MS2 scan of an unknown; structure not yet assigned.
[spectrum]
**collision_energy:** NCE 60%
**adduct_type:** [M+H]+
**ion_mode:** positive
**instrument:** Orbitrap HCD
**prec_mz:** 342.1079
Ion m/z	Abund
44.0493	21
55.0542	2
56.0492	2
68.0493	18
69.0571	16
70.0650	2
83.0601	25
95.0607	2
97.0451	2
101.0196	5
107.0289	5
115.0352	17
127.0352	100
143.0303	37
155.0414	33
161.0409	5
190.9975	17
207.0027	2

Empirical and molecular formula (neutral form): C15H17F2N3O2S. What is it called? 1-[1-(2,5-difluoro-4-methylbenzenesulfonyl)pyrrolidin-3-yl]-4-methyl-1H-pyrazole. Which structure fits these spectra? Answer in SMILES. Cc1cnn(C2CCN(S(=O)(=O)c3cc(F)c(C)cc3F)C2)c1.
